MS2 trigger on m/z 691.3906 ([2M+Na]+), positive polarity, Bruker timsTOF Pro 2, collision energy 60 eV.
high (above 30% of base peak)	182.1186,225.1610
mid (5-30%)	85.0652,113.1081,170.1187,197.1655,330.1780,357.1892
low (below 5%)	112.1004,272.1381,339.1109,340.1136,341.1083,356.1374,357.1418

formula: C17H26N4O3
fragments: 357.1892 C17H26N4NaO3+, 197.1655 C11H21N2O+, 182.1186 C10H16NO2+, 170.1187 C9H16NO2+, 113.1081 C6H13N2+
smiles: C1CCN(C(=O)C2OCCC2C)CCN1Cc1noc(C2CC2)n1
